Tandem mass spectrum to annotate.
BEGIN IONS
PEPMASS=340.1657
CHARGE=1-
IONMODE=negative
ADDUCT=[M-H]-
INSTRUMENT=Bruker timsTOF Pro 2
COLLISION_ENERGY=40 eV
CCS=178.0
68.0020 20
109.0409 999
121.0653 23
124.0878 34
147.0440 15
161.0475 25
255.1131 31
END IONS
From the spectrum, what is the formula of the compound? C19H23N3O3. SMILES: c1(O)cc(CC(=O)N2CCCC(c3noc(C4CC4)n3)C2)ccc1C. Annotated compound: 1-[3-(5-cyclopropyl-1,2,4-oxadiazol-3-yl)piperidin-1-yl]-2-(3-hydroxy-4-methylphenyl)ethan-1-one.
